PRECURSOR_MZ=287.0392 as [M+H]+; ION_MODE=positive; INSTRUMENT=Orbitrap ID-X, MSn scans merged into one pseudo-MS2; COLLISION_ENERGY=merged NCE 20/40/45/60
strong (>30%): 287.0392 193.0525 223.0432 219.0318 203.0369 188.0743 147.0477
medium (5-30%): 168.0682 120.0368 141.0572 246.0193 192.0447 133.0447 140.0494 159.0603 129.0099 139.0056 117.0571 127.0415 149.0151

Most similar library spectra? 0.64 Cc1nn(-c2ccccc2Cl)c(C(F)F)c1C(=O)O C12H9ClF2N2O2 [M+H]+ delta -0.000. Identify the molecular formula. C12H9ClF2N2O2. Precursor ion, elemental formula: C12H10ClF2N2O2+. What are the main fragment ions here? 223.0432 C11H9ClFN2+; 219.0318 C11H8ClN2O+; 193.0525 C10H10ClN2+. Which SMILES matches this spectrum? Cc1nn(-c2cccc(Cl)c2)c(C(F)F)c1C(=O)O.
